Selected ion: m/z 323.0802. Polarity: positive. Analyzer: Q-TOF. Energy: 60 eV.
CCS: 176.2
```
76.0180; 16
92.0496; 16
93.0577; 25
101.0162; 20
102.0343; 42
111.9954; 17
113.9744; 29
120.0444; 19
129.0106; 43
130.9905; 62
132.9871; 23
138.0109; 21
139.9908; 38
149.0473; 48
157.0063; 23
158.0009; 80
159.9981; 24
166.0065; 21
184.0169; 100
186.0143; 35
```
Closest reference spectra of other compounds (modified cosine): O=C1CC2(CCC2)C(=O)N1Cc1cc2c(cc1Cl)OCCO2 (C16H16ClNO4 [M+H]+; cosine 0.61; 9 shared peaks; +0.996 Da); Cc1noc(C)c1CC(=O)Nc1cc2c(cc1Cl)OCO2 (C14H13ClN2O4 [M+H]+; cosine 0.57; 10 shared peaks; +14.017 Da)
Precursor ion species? [M+H]+
How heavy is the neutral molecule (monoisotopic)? 322.0720
Elemental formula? C15H15ClN2O4
Candidate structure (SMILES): c1c(NC(=O)Cc2c(C)noc2C)c(Cl)cc2c1OCCO2
